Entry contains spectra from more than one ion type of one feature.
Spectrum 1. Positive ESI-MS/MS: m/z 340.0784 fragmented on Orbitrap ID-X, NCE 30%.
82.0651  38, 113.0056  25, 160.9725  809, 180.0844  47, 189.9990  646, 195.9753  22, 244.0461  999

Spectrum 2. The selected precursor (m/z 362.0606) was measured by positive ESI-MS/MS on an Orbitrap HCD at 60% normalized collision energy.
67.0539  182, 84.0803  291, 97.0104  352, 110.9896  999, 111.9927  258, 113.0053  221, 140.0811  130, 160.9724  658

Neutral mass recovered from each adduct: 339.0711 from 340.0784 as [M+H]+, 339.0714 from 362.0606 as [M+Na]+.
Question: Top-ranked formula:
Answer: C14H17N3O3S2
Question: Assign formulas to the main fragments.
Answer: from the [M+H]+ precursor, 244.0461 C10H14NO2S2+; 189.9990 C6H8NO2S2+; 160.9725 C5H5O2S2+; 82.0651 C5H8N+
Question: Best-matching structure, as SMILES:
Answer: Cc1ccc(S(=O)(=O)N2CCCC(Oc3ncccn3)C2)s1
